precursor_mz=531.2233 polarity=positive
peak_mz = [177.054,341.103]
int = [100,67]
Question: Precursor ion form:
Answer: [M+H]+
Question: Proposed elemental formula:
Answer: C28H34O10
Question: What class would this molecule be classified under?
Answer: Phenylpropanoids and polyketides / Tannins
Question: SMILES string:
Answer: COc1cc2c(c(OC)c1OC)-c1c3cc4c(c1OCC(C)C(C)(O)C(=O)OC2C(C)(O)C(C)C3)OCO4
Question: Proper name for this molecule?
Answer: Gomisin D
Question: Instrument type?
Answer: Orbitrap ID-X
Question: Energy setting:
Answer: NCE 30%
